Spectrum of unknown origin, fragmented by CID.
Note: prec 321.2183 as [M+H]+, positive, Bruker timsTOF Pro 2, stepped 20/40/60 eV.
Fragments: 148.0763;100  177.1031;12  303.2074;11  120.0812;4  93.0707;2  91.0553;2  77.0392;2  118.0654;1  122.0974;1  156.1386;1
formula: C18H28N2O3
smiles: CC(C)(CNC(=O)c1cc2c([nH]1)CCCC2)C1(O)CCOCC1
